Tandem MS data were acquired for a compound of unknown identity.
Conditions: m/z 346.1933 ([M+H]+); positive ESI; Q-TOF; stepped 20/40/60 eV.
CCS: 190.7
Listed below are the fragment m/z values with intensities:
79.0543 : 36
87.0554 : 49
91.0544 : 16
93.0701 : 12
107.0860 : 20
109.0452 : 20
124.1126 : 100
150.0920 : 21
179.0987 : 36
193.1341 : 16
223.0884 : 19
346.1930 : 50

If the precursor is [M+H]+, then M = 346.1933 - 1.0073 = 345.1860 Da.
Formula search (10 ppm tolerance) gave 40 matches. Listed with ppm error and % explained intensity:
C16H25F2N3O3 -1.1 ppm, 95%
C19H24FN3O2 +2.2 ppm, 100%
C12H21F2N9O +6.7 ppm, 95%
Fragment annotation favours C19H24FN3O2, with a +2.2 ppm error and RDBE of 9.
Subformula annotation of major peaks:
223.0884 C11H12FN2O2+, loss of C8H13N
193.1341 C11H17N2O+, loss of C8H8FNO
179.0987 C10H12FN2+, loss of C9H13NO2
124.1126 C8H14N+, loss of C11H11FN2O2
109.0452 C7H6F+, loss of C12H19N3O2; fluorobenzyl
107.0860 C8H11+, loss of C11H14FN3O2
91.0544 C7H7+, loss of C12H18FN3O2; benzyl/tropylium
87.0554 C3H7N2O+, loss of C16H18FNO
79.0543 C6H7+, loss of C13H18FN3O2
Fragmentation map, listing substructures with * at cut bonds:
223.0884 *C(=O)NCCNC(=O)Cc1cccc(F)c1
193.1341 *CCNC(=O)N1CC2CC=CCC2C1
124.1126 *N1CC2CC=CCC2C1
109.0452 *Cc1cccc(F)c1
It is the C19H24FN3O2 compound drawn as O=C(Cc1cccc(F)c1)NCCNC(=O)N1CC2CC=CCC2C1.
Mirror-image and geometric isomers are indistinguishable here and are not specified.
